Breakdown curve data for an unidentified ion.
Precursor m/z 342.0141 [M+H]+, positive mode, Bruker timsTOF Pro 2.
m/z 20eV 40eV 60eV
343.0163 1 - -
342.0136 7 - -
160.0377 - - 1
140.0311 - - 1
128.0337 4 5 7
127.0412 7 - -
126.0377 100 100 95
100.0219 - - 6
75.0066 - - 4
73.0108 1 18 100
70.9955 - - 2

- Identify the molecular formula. C13H12ClN3O2S2
- Proposed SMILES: Cc1cnc(C(C)NS(=O)(=O)c2cc(Cl)ccc2C#N)s1
